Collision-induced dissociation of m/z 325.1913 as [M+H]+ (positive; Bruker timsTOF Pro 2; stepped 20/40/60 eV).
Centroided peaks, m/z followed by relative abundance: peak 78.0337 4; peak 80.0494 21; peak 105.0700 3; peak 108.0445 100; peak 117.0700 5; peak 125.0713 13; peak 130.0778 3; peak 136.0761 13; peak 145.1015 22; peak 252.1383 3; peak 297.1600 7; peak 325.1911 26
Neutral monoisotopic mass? 324.1838
Give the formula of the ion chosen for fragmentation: C20H25N2O2+
Determine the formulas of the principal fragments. 145.1015 C11H13+; 136.0761 C8H10NO+; 125.0713 C6H9N2O+; 108.0445 C6H6NO+; 80.0494 C5H6N+
What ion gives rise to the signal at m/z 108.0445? C6H6NO+
Assign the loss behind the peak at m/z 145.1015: C9H12N2O2
Composition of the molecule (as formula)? C20H24N2O2
Total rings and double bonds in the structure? 10
Notes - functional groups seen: amide; benzene ring; pyridine
Output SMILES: CCOc1ncccc1CNC(=O)Cc1ccc2c(c1)CCCC2
